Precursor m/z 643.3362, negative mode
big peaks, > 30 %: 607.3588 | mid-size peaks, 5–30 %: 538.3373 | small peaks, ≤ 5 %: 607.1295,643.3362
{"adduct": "[M+Cl]-", "formula": "C33H48N6O5", "precursor_ion": "C33H48ClN6O5-", "neutral_losses": "ClH (hydrogen chloride) to 607.3588", "smiles": "CCC(C)C(NC(=O)C(CC1CCCCC1)NC(=O)c1ccno1)C(=O)NCc1cccc(C(=O)N2CCC(CN)CC2)c1", "instrument": "Orbitrap ID-X", "collision_energy": "20% (normalized)"}
